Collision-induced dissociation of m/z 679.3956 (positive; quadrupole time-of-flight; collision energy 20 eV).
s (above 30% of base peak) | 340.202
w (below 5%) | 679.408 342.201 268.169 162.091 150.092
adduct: [2M+H]+
formula: C20H25N3O2
groups: amide; urea; benzene ring
smiles: CCNC(=O)c1ccc(CNC(=O)NCc2ccc(CC)cc2)cc1
